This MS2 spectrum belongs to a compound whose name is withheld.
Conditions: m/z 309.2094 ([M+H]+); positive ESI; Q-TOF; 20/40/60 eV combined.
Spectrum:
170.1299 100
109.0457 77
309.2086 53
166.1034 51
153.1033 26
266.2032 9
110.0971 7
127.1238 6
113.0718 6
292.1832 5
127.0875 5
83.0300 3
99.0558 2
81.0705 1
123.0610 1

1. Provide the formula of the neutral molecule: C16H25FN4O
2. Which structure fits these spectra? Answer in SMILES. CN(CCN1CCC(NC(N)=O)CC1)Cc1ccc(F)cc1
